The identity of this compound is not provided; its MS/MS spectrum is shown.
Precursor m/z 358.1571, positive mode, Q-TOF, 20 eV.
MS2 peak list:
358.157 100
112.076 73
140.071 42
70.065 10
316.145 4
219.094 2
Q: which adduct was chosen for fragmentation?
[M+H]+
Chemical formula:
C19H20FN3O3
Propose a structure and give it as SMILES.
C1CC(C(=O)NCc2ccnc(Oc3ccc(F)cc3)c2)N(C(C)=O)C1
